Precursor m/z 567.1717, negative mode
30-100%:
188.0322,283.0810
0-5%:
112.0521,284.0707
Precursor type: [2M-H]-. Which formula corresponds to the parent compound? C12H11F3N4O. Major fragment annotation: 283.0810 C12H10F3N4O-. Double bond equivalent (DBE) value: 8. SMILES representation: Cc1nc(CNC(=O)c2ccc(C(F)(F)F)cc2)n[nH]1. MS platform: Bruker timsTOF Pro 2. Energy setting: 40 eV. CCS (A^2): 239.4.
